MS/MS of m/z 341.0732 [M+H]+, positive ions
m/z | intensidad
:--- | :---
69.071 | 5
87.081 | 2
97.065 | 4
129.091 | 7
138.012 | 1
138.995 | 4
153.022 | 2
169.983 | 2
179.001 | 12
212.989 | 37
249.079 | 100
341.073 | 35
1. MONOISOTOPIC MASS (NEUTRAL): 340.0648
2. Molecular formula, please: C15H17ClN2O3S
3. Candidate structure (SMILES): CCCCC(Sc1nnc(-c2ccccc2Cl)o1)C(=O)OC
4. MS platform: Bruker timsTOF Pro 2
5. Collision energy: 20 eV
6. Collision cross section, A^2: 177.9
